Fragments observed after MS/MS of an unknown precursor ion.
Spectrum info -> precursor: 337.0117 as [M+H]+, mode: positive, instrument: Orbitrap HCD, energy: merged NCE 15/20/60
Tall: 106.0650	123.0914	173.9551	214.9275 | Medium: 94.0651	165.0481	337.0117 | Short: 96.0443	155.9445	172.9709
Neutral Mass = 336.0044
Precursor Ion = C13H14BrN4S+
Fragments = 214.9275 C6H4BrN2S+, 165.0481 C8H9N2S+, 155.9445 C5H3BrN+, 106.0650 C7H8N+, 94.0651 C6H8N+
Formula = C13H13BrN4S
Rdbe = 9
Groups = aniline nitrogen, pyridine, aryl bromide
Smiles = c1cccc(CCN=C(S)Nc2ccc(Br)cn2)n1
